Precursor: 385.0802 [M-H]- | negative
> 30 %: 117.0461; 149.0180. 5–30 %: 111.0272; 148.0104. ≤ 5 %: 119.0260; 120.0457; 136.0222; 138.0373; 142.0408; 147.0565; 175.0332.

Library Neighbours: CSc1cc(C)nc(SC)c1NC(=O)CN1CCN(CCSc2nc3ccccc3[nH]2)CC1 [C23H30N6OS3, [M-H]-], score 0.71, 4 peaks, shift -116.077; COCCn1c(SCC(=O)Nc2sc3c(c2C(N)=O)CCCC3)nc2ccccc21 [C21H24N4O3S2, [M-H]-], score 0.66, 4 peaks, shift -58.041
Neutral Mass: 386.0871
Formula: C18H18N4O2S2
Rdbe: 12
Smiles: CC(Sc1nc2ccccc2[nH]1)C(=O)Nc1sc2c(c1C(N)=O)CCC2
Instrument: Bruker timsTOF Pro 2
Collision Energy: 60 eV
Ccs: 195.2
